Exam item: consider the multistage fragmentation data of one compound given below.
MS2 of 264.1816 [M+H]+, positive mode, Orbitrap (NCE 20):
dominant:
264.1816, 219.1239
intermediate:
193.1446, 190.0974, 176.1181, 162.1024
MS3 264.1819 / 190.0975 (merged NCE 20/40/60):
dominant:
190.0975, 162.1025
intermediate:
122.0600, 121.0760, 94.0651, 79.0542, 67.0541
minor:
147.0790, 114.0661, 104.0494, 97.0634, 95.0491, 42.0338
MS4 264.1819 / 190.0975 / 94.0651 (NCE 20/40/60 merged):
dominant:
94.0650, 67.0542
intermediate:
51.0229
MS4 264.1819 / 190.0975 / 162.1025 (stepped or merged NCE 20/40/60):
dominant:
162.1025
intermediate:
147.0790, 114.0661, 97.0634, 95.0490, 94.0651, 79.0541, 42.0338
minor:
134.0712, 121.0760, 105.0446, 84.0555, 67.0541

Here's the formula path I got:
C13H22N5O+, minus C3H10N2 gives C10H12N3O+, minus C4H4N2O gives C6H8N+
C13H22N5O+, minus C3H10N2 gives C10H12N3O+, minus CO gives C9H12N3+
Formula	C13H21N5O
Smiles	CCNC(=O)N1CC(c2n[nH]c(C)n2)C(C2CC2)C1
